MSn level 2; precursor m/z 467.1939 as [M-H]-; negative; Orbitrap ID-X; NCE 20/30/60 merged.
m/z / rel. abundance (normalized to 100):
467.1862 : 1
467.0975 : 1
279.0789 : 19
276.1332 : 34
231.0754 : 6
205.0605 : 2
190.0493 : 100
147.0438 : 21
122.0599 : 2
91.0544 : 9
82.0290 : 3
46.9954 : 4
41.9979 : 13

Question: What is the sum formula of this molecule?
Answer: C24H28N4O6
Question: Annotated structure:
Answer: O=C(O)C(Cc1ccccc1)NC(=O)N1CCN(C(=O)NC(Cc2ccccc2)C(=O)O)CC1
